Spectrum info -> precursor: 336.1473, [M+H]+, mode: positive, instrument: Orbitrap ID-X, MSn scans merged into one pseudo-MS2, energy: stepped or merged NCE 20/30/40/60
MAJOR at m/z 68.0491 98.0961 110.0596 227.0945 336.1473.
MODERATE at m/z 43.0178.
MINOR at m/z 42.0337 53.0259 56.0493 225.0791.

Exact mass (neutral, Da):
335.1401
Candidate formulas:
C17H22ClN3O2 (-0.1 ppm), C14H26Cl2F3N (+1.7 ppm), C12H23Cl2N7 (+2.5 ppm), C15H26FNO2S2 (+3.4 ppm); 22 CHNOPSFCl formulas within 5 ppm
Which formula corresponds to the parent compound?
C17H22ClN3O2
Structure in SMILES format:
Cc1noc(C)c1CN1CCC(COc2ccncc2Cl)CC1
